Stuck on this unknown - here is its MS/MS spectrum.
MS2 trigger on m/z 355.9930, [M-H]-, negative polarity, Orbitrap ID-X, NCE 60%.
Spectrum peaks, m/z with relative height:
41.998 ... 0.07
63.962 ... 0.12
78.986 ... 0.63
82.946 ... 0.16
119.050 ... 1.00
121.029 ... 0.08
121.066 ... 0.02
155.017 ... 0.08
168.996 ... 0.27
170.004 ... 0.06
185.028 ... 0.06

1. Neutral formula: C12H14Cl2FNO4S
2. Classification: Benzenesulfonyl compounds
3. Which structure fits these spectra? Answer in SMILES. CS(=O)(=O)c1ccc(C(O)C(CF)NC(=O)C(Cl)Cl)cc1
4. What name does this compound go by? Florfenicol
